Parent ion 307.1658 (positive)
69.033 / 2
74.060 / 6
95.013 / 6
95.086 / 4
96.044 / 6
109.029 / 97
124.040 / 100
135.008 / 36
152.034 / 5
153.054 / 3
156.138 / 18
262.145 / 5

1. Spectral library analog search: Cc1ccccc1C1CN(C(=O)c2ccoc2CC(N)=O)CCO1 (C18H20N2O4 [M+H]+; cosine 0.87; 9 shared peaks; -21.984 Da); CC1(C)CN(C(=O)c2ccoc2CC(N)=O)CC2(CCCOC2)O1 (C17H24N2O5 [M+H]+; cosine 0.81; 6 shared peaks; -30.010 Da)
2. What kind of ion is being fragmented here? [M+H]+
3. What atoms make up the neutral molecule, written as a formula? C16H22N2O4
4. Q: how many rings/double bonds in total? 7
5. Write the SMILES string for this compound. NC(=O)Cc1occc1C(=O)N1CCOCC(C2CCC2)C1
6. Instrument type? Bruker timsTOF Pro 2
7. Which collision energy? 40 eV
8. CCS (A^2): 170.9
